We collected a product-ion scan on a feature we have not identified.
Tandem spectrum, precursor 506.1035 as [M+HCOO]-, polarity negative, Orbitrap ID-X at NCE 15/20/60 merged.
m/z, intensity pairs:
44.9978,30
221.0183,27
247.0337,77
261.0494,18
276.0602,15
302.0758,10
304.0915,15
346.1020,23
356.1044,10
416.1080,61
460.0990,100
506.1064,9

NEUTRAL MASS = 461.1057
PRECURSOR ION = C22H21FN3O8S-
FRAGMENTS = 460.0990 C21H19FN3O6S-; 416.1080 C20H19FN3O4S-; 44.9978 CHO2-
NEUTRAL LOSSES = CH2O2 (formic acid from the adduct) to 460.0990
FORMULA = C21H20FN3O6S
RDBE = 13
CLASS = Quinolines and derivatives / Quinoline carboxylic acids
GROUPS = carboxylic acid, tertiary amine, aniline nitrogen, thioether, benzene ring, pyridine, piperazine
NAME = Prulifloxacin
SMILES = c1(N2CCN(Cc3oc(=O)oc3C)CC2)cc2c(cc1F)c(=O)c(C(=O)O)c1n2C(C)S1
